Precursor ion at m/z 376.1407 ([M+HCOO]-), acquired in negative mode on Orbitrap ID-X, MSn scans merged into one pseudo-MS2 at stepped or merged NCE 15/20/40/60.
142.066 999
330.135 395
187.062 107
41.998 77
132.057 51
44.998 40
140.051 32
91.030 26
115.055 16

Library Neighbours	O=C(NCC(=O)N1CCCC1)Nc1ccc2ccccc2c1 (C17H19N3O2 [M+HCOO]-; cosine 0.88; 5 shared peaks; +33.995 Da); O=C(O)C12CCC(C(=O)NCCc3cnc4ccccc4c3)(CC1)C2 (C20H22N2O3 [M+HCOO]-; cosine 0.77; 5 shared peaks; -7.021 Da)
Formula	C19H17N5O
Fragments	330.135 C19H16N5O-, 187.062 C9H7N4O-, 142.066 C10H8N-, 140.051 C10H6N-, 132.057 C7H6N3-, 41.998 CNO-
Smiles	O=C(NCCc1nnc2ccccn12)Nc1cccc2ccccc12
